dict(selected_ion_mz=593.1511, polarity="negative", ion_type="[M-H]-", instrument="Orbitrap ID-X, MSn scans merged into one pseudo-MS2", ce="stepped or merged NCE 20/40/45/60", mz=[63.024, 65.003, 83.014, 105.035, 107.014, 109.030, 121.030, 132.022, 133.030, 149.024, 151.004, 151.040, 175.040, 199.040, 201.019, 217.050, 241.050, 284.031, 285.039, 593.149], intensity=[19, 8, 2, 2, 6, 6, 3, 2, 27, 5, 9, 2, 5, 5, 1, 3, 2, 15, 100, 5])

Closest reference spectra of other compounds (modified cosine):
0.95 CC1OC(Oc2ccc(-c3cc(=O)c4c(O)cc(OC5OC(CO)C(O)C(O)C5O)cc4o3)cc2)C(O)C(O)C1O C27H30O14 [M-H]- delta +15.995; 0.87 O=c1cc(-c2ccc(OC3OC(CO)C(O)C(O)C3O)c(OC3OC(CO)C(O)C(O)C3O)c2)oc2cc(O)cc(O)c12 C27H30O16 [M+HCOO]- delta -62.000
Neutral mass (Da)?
594.1585
What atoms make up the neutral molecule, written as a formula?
C27H30O15
Main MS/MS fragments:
284.031 C15H8O6-, 175.040 C10H7O3-, 151.004 C7H3O4-, 133.030 C8H5O2-, 109.030 C6H5O2-, 107.014 C6H3O2-, 65.003 C4HO-, 63.024 C5H3-
Anyone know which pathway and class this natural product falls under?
Shikimates and Phenylpropanoids > Flavonoids
Structure, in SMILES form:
CC1OC(OCC2OC(Oc3cc(O)c4c(=O)cc(-c5ccc(O)c(O)c5)oc4c3)C(O)C(O)C2O)C(O)C(O)C1O
Proposed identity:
Luteolin 7-rutinoside
Organisms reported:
Mentha x piperita, Cynara cardunculus, Trachycarpus wagnerianus and others
